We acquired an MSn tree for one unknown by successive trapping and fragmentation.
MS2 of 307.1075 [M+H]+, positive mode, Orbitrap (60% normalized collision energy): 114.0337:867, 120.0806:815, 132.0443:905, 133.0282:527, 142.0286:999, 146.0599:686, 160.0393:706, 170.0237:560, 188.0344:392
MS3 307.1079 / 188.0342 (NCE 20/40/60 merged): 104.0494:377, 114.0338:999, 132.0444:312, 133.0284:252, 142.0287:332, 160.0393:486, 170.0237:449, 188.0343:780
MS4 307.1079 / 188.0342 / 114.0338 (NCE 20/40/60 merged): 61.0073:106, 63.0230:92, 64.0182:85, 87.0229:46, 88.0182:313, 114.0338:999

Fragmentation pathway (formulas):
C18H15N2O3+, minus C8H9N gives C10H6NO3+, minus C2H2O3 gives C8H4N+
- Which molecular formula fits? C18H14N2O3
- Please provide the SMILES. c1cc(O)c(O)cc1C=C(C#N)C(=O)N1CCc2ccccc21
- Structure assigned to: Tyrphostin AG 528
